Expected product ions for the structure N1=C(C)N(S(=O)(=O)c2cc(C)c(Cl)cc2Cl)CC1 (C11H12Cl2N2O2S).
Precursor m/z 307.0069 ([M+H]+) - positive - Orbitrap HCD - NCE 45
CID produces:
	307.007 / 81 [C11H13Cl2N2O2S+]
	222.939 / 375 [C7H5Cl2O2S+]
	186.983 / 659
	174.972 / 646
	162.078 / 40
	158.976 / 999 [C7H5Cl2+]
	150.078 / 57
	146.976 / 64 [C6H5Cl2+]
	142.018 / 38
	141.010 / 40
	130.073 / 79
	129.070 / 74
	123.000 / 80 [C7H4Cl+]
	121.051 / 45
	109.051 / 46
	92.058 / 39
	91.054 / 67 [C7H7+]
	84.068 / 318 [C4H8N2+]
	83.060 / 732 [C4H7N2+]
	55.042 / 220 [C3H5N+]
